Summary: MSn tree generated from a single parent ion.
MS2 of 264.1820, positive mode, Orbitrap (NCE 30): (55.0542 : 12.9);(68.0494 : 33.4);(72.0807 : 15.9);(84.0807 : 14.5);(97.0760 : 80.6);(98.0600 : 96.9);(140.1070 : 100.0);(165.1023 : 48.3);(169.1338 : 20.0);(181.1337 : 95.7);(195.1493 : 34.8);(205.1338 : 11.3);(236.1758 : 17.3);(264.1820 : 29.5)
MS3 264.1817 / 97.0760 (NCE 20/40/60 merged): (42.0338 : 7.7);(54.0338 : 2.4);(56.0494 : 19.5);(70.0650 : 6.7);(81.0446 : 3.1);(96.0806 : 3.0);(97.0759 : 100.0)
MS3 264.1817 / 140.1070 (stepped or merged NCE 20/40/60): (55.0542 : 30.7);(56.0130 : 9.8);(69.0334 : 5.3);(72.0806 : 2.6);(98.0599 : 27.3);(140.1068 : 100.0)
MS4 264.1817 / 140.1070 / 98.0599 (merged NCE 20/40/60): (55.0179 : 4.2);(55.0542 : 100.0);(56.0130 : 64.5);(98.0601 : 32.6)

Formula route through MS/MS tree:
C13H22N5O+, minus C8H13N3O gives C5H9N2+
C13H22N5O+, minus C5H8N4 gives C8H14NO+, minus C3H6 gives C5H8NO+
adduct: [M+H]+
formula: C13H21N5O
smiles: Cn1cc(CN2CCC(C(=O)N3CCCC3)C2)nn1
